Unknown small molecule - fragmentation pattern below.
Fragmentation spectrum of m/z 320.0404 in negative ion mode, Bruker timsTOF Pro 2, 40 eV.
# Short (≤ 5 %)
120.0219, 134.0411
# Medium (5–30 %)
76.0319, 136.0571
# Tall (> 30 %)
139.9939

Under [M-H]-, neutral M equals 320.0404 + 1.0073 = 321.0477 Da.
Formula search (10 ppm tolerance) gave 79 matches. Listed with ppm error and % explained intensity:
C15H12FNO4S +1.8 ppm, 100%
C7H12Cl2F3N7 -2.0 ppm, 100%
C8H7ClF3N9 +3.7 ppm, 100%
C12H10F3NO6 +5.2 ppm, 100%
C15H15NO3S2 -5.2 ppm, 100%
Fragment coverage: C15H12FNO4S equals C7H12Cl2F3N7. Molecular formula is C15H12FNO4S (+1.8 ppm, RDBE 10).
Top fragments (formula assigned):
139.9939 C6H4O2S-, loss of C9H7FNO2
136.0571 C8H7FN-, loss of C7H4O4S
120.0219 C7H4O2-, loss of C8H7FNO2S
76.0319 C6H4-, loss of C9H7FNO4S
Structure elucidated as O=C(O)c1ccc(S(=O)(=O)N2CCc3ccc(F)cc32)cc1; its formula is C15H12FNO4S.
Exact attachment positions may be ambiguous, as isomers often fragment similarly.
